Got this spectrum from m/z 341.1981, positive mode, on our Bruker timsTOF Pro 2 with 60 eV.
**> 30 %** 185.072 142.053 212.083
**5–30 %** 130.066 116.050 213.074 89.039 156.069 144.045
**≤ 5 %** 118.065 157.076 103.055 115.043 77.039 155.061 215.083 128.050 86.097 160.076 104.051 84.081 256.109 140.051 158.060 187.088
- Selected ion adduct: [M+H]+
- Formula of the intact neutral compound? C19H24N4O2
- Assign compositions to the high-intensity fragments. 212.083 C12H10N3O+; 185.072 C11H9N2O+; 157.076 C10H9N2+; 156.069 C10H8N2+; 142.053 C9H6N2+
- Number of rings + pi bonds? 10
- What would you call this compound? 3-(4-ethyl-1,4-diazepane-1-carbonyl)-6-methyl-1-phenyl-1,4-dihydropyridazin-4-one
- Best-matching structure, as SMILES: O=C(c1nn(-c2ccccc2)c(C)cc1=O)N1CCCN(CC)CC1
